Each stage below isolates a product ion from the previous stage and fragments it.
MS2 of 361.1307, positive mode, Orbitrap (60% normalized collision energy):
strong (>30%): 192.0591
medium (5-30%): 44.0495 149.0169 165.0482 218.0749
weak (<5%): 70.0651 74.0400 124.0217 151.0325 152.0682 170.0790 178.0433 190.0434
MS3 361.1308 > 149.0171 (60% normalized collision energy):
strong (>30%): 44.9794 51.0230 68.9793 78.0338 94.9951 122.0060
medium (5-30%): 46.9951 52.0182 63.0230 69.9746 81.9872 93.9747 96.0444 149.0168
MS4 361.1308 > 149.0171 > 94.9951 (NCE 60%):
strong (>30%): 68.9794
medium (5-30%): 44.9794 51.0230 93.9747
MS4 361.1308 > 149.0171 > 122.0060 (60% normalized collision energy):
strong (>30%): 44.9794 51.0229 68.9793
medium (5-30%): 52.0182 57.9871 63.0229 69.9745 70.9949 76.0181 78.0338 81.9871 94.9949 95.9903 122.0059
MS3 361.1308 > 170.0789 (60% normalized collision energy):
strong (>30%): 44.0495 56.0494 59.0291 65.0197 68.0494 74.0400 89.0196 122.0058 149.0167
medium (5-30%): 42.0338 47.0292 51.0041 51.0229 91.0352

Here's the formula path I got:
C15H20F3N4OS+ -(C8H15F3N2O)-> C7H5N2S+ -(C2H2N2)-> C5H3S+
C15H20F3N4OS+ -(C8H15F3N2O)-> C7H5N2S+ -(CHN)-> C6H4NS+
C15H20F3N4OS+ -(C9H9N3S)-> C6H11F3NO+
Q: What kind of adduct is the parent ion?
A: [M+H]+
Q: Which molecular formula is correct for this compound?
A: C15H19F3N4OS
Q: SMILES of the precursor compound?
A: Cc1cc2c(N3CCN(CC(C)(O)C(F)(F)F)CC3)ncnc2s1
